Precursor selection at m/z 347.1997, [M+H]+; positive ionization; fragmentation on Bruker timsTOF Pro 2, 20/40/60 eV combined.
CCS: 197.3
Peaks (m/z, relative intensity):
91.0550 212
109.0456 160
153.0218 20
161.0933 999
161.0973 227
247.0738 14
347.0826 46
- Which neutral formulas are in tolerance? C17H23FN6O (+2.0 ppm), C22H25F3 (+4.6 ppm), C18H32Cl2N2 (-5.3 ppm); 37 CHNOPSFCl formulas within 10 ppm
- Proposed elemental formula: C17H23FN6O
- Diagnostic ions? 109.0456 = fluorobenzyl
- Structure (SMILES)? CC(NC(=O)N1CCN(Cc2cccc(F)c2)CC1)c1ncnn1C
